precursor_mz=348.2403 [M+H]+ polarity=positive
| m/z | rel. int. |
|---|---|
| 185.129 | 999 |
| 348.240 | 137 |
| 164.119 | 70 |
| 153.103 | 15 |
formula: C18H29N5O2
fragments: 185.129 C9H17N2O2+, 164.119 C9H14N3+
groups: methoxy, tertiary amine, urea, pyridine, piperazine, pyrrolidine
smiles: COCCN1CCCC1CNC(=O)N1CCN(c2ccccn2)CC1
instrument: Bruker timsTOF Pro 2
collision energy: 20 eV
ccs: 187.9
